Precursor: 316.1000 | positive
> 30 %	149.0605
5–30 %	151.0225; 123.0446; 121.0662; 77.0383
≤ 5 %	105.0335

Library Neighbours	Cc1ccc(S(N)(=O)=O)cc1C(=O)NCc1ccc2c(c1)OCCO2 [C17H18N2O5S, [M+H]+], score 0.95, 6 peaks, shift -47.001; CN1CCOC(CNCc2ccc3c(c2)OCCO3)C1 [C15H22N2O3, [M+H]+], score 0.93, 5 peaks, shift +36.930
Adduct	[M+H]+
Formula	C17H17NO3S
Precursor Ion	C17H18NO3S+
Fragments	149.0605 C9H9O2+; 123.0446 C7H7O2+; 77.0383 C6H5+
Smiles	CSc1ccccc1C(=O)NCc1ccc2c(c1)OCCO2
Instrument	Bruker timsTOF Pro 2
Collision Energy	stepped 20/40/60 eV
Ccs	174.8
